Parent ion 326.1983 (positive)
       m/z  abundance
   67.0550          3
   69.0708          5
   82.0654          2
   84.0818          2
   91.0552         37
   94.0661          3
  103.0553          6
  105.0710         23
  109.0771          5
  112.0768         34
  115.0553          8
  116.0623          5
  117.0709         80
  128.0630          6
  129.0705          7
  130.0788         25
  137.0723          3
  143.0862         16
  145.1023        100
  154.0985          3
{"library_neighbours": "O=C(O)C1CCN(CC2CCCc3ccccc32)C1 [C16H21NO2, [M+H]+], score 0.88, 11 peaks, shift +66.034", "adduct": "[M+H]+", "neutral_mass": "325.1903", "formula": "C18H23N5O", "fragments": "145.1023 C11H13+; 117.0709 C9H9+; 91.0552 C7H7+", "groups": "amide; benzene ring; pyrrolidine", "smiles": "n1nnc2n1CCC(C(=O)N1CCCC1(C)c1ccccc1)CC2", "instrument": "Bruker timsTOF Pro 2", "collision_energy": "40 eV", "ccs": "177.3"}
